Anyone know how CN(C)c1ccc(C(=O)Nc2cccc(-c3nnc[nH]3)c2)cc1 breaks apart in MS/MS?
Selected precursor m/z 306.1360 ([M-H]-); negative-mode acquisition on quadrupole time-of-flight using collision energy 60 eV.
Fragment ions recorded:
(290.106,19),(262.102,8),(248.084,36),(185.047,100),(158.059,29),(157.040,13),(156.032,5),(143.025,6),(142.041,24),(131.048,20),(115.029,4),(104.051,4)
